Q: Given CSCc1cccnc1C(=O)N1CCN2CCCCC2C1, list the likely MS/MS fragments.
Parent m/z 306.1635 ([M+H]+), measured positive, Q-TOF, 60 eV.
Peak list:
138.115 33
138.038 149
137.108 29
120.044 25
118.053 22
117.045 27
104.050 75
96.081 25
92.050 999
78.034 26
77.039 20
65.039 67
Ion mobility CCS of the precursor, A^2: 167.4
